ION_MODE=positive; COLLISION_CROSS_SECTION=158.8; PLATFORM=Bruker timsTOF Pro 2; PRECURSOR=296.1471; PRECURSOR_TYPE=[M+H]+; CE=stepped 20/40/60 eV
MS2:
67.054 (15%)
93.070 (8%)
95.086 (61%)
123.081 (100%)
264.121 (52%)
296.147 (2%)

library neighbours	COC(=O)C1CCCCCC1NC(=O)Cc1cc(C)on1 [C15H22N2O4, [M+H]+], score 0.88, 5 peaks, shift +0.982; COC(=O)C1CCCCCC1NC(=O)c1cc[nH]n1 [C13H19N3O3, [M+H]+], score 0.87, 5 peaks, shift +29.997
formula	C13H20F3NO3
neutral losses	CH4O (methanol) to 264.121
smiles	COC(=O)C1CCCCCC1NC(=O)CCC(F)(F)F
